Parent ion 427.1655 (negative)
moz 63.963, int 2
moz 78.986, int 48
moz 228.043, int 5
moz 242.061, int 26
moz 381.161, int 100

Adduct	[M+HCOO]-
Candidate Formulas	C17H26N4O4S (-0.5 ppm), C14H28Cl2N6O2 (+5.8 ppm), C18H30ClF2O2P (+8.6 ppm), C12H23F5N4O4 (+8.8 ppm); 91 CHNOPSFCl formulas within 10 ppm
Formula	C17H26N4O4S
Smiles	c1(=O)c2c(ncn1CC(=O)NC1CCCCC1C)CN(S(C)(=O)=O)CC2
Instrument	Bruker timsTOF Pro 2
Collision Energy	stepped 20/40/60 eV
Ccs	199.9
